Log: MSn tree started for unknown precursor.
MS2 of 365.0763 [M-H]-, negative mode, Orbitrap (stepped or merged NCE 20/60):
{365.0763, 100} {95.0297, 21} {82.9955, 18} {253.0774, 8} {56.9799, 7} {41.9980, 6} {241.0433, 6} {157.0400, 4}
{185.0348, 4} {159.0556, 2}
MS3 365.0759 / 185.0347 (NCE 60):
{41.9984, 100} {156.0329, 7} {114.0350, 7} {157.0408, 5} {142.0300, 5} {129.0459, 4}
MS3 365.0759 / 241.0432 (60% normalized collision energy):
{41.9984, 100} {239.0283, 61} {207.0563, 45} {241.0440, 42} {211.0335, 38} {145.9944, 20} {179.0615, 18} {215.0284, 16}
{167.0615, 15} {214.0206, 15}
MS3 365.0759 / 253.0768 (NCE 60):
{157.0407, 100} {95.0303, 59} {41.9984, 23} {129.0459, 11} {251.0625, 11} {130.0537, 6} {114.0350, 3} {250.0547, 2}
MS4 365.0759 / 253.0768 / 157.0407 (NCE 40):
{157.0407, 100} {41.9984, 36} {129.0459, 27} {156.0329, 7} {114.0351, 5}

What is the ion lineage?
C20H14FN2O2S-, minus C10H9FS gives C10H5N2O2-
C20H14FN2O2S-, minus C7H5FO gives C13H9N2OS-
1. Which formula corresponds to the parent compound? C20H15FN2O2S
2. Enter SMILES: O=C(Nc1ccc2c(c1)N(C(=O)c1cccs1)CC2)c1ccc(F)cc1
